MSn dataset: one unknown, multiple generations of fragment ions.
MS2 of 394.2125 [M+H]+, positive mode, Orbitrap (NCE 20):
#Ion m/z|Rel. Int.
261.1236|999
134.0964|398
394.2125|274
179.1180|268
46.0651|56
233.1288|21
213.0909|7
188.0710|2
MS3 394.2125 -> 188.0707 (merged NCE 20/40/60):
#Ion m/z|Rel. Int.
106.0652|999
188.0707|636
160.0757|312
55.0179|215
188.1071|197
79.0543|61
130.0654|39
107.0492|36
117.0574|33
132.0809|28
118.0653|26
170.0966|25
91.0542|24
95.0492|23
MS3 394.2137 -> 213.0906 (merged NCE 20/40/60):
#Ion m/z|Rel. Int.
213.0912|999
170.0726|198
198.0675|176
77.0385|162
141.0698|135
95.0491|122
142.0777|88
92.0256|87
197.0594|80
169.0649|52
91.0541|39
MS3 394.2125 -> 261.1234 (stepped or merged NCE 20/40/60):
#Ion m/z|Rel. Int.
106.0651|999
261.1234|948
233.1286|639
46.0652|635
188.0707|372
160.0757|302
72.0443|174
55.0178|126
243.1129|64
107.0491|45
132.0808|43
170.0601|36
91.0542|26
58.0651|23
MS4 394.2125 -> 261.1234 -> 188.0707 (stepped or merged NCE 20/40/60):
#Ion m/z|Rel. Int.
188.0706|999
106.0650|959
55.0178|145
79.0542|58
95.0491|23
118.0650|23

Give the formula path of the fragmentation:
C23H28N3O3+ -(C12H18N2O)-> C11H10NO2+
C23H28N3O3+ -(C9H11N)-> C14H17N2O3+ -(C3H7NO)-> C11H10NO2+
1. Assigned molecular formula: C23H27N3O3
2. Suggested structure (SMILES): O=C1CC(C(=O)Nc2ccc(CC(=O)N(C)C)cc2)CN1c1ccccc1CC
